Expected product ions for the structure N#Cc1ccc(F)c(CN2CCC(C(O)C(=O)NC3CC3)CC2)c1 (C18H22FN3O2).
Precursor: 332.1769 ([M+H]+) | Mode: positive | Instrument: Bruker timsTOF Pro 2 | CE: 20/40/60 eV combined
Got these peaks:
Minor at m/z 94.065 [C6H8N+].
Moderate at m/z 82.065 [C5H8N+]	107.030 [C7H4F+]	215.098 [C13H12FN2+]	229.114 [C14H14FN2+]	275.119 [C15H16FN2O2+].
Major at m/z 134.041 [C8H5FN+]	247.124 [C14H16FN2O+]	332.177 [C18H23FN3O2+].
